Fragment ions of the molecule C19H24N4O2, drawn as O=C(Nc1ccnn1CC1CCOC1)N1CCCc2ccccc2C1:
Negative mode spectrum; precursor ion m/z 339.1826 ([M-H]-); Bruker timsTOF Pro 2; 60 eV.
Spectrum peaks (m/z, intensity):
[82.040, 91] "C3H4N3-" | [91.055, 51] "C7H7-" | [107.012, 100] | [108.019, 70] "C4H2N3O-" | [115.055, 50] "C9H7-" | [117.070, 22] "C9H9-" | [120.019, 55] "C5H2N3O-" | [144.081, 21] "C10H10N-"
CCS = 195.1
